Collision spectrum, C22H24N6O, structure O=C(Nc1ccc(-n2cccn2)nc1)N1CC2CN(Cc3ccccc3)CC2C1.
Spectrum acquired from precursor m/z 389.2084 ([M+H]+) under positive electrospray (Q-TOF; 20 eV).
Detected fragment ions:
91.055, 10
187.063, 16
203.155, 21
277.109, 60
389.209, 100
Collision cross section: 196.7
